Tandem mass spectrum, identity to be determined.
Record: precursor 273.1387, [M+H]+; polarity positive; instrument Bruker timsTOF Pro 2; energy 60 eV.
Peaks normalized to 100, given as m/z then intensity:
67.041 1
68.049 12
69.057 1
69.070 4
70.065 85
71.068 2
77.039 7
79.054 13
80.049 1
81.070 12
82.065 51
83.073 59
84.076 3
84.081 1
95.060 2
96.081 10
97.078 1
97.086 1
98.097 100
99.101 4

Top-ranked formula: C11H20N4O2S. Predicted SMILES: Cc1cnn(C)c1S(=O)(=O)NC1CCCNC1C. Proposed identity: 1,4-dimethyl-N-(2-methylpiperidin-3-yl)-1H-pyrazole-5-sulfonamide.
